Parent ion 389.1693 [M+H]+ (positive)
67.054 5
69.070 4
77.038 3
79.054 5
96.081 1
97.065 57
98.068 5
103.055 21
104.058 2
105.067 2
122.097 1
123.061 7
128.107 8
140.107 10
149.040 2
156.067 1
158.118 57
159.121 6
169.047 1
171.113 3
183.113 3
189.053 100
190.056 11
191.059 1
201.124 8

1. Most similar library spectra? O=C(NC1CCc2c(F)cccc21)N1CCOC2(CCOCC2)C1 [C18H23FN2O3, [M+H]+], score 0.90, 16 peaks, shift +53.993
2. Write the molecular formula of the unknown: C18H23F3N2O4
3. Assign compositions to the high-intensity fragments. 201.124 C9H17N2O3+, 189.053 C9H8F3O+, 158.118 C8H16NO2+, 140.107 C8H14NO+, 128.107 C7H14NO+, 103.055 C8H7+, 97.065 C6H9O+, 79.054 C6H7+
4. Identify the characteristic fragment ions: 77.038 = phenyl
5. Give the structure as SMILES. c1cc(C(C)NC(=O)N2CCOC3(CCOCC3)C2)ccc1OC(F)(F)F
6. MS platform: Bruker timsTOF Pro 2
7. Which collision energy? 40 eV
8. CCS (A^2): 191.6
